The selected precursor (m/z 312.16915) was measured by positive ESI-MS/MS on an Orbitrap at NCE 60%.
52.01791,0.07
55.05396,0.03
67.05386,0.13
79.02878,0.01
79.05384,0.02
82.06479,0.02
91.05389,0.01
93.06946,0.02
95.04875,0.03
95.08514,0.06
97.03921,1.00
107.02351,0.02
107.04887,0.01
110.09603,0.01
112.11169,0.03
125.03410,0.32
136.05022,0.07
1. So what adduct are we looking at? [M+H]+
2. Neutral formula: C18H21N3O2
3. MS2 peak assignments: 136.05022 C6H6N3O+; 95.08514 C7H11+; 67.05386 C5H7+; 55.05396 C4H7+; 52.01791 C3H2N+
4. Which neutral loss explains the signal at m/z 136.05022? C12H16O
5. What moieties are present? amide, benzene ring, piperidine
6. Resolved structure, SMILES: O=C(c1cnccn1)N1CCC(CCOc2ccccc2)CC1
7. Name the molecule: 2-[4-(2-PHENOXYETHYL)PIPERIDINE-1-CARBONYL]PYRAZINE
